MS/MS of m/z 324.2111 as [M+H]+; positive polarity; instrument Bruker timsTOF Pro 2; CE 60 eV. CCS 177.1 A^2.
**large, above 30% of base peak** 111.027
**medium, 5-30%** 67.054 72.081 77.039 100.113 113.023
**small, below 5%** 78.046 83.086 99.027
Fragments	111.027 C6H7S+; 100.113 C6H14N+; 83.086 C6H11+; 72.081 C4H10N+; 67.054 C5H7+
Formula	C17H29N3OS
Smiles	CC1CCCN(C(C)(C)CNC(=O)NCCc2cccs2)C1
Name	1-[2-methyl-2-(3-methylpiperidin-1-yl)propyl]-3-[2-(thiophen-2-yl)ethyl]urea
